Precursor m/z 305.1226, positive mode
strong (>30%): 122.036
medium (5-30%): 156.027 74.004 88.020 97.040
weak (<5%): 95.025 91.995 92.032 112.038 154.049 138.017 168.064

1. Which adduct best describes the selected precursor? [M+H]+
2. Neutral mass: 304.1147
3. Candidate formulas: C11H22F2O5S (-0.9 ppm), C12H15F3N4O2 (+2.0 ppm), C7H13F5N8 (-9.9 ppm), C11H21N4O2PS (+10.0 ppm); 42 CHNOPSFCl formulas within 10 ppm
4. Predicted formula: C12H15F3N4O2
5. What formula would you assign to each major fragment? 156.027 C4H5F3NO2+; 92.032 C3H4F2N+
6. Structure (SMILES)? C1(C)(C)CN(C(=O)Nc2ccnnc2)CC(C(F)(F)F)O1
7. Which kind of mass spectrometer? Bruker timsTOF Pro 2
8. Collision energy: 60 eV
9. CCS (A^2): 171.5
